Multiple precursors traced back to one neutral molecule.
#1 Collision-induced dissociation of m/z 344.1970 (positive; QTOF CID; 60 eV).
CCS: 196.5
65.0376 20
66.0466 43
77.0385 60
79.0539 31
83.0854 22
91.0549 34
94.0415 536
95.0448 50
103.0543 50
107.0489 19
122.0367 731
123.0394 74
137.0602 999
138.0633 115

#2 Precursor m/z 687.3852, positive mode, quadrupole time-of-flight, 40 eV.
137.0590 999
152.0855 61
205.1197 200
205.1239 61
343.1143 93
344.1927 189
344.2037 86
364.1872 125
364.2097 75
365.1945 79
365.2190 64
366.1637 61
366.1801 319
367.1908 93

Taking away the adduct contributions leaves 343.1897 from 344.1970 as [M+H]+, 343.1890 from 687.3852 as [2M+H]+.
- Elemental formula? C19H25N3O3
- Can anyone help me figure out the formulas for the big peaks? from the [M+H]+ precursor, 137.0602 C8H9O2+, 122.0367 C5H4N3O+, 103.0543 C8H7+, 94.0415 C4H4N3+, 77.0385 C6H5+
- Give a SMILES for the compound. COc1cc(CNC(=O)Cn2cc(C)cn2)ccc1OC1CCCC1
- What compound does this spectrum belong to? N-{[4-(cyclopentyloxy)-3-methoxyphenyl]methyl}-2-(4-methyl-1H-pyrazol-1-yl)acetamide
